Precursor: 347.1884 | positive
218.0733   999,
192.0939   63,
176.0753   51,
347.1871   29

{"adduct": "[M+H]+", "neutral_mass": "346.1805", "candidate_formulas": "C18H23FN4O2 (+1.8 ppm), C16H28FN2O3P (-3.0 ppm), C10H22N10O4 (-4.1 ppm), C13H23F5N4O (+5.5 ppm); 46 CHNOPSFCl formulas within 10 ppm", "formula": "C18H23FN4O2", "fragments": "218.0733 C11H9FN3O+, 192.0939 C10H11FN3+, 176.0753 C10H9FN2+", "smiles": "COC1CCCCC1NC(=O)NCc1ccc(-n2ccnc2)c(F)c1", "instrument": "Bruker timsTOF Pro 2", "collision_energy": "40 eV", "ccs": "195.3"}
